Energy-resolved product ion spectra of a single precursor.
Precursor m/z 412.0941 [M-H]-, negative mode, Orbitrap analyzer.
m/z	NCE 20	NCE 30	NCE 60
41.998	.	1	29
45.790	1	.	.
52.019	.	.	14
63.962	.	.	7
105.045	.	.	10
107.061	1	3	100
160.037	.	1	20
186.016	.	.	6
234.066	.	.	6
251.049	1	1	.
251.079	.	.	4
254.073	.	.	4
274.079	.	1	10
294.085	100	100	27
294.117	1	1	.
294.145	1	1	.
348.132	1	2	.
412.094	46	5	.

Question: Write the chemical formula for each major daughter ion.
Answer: 160.037 C7H5F3N-, 107.061 C6H7N2-, 41.998 CNO-
Question: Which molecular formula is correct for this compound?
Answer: C18H18F3N3O3S
Question: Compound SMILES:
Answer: O=C(Nc1ccccc1C(F)(F)F)c1c2c(nn1C1CCS(=O)(=O)C1)CCC2
